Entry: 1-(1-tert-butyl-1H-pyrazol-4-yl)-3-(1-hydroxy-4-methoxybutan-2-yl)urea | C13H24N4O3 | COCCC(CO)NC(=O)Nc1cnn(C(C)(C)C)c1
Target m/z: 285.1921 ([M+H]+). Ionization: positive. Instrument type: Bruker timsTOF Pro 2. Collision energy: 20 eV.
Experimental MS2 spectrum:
120.102;1.00 [C5H14NO2+] 253.167;0.79 [C12H21N4O2+] 140.119;0.65 [C7H14N3+] 267.183;0.54 [C13H23N4O2+] 211.120;0.28 [C9H15N4O2+] 102.092;0.24 [C5H12NO+]
197.104;0.24 [C8H13N4O2+] 84.056;0.18 [C3H6N3+] 285.195;0.13 [C13H25N4O3+] 229.131;0.08 [C9H17N4O3+] 146.081;0.07 [C6H12NO3+] 74.061;0.06 [C3H8NO+]
88.078;0.06 [C4H10NO+] 110.037;0.04 [C4H4N3O+] 85.065;0.03 [C5H9O+] 254.175;0.03 [C12H22N4O2+]
